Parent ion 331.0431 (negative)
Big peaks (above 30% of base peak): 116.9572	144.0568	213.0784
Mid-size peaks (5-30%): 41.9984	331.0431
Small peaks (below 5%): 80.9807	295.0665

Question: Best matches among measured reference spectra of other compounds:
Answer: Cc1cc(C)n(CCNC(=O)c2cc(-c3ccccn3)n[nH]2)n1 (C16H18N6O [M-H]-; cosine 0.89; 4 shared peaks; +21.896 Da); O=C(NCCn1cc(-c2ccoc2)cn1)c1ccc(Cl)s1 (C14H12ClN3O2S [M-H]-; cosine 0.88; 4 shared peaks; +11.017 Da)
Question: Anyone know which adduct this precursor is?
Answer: [M-H]-
Question: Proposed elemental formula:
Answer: C15H13ClN4OS
Question: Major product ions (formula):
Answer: 213.0784 C11H9N4O-; 144.0568 C8H6N3-; 116.9572 C4H2ClS-
Question: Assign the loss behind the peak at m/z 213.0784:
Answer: C4H3ClS
Question: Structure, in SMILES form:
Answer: O=C(NCCn1ccc(-c2ccncc2)n1)c1ccc(Cl)s1
Question: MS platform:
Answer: Orbitrap ID-X
Question: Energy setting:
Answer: NCE 20%
